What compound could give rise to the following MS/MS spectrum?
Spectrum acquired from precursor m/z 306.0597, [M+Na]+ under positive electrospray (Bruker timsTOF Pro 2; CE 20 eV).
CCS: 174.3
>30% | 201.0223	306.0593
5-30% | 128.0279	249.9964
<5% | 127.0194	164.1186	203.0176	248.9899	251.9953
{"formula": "C13H17NO2S2", "groups": "thiophene", "smiles": "CCCCS(=O)Cc1nc(-c2ccsc2)oc1C"}
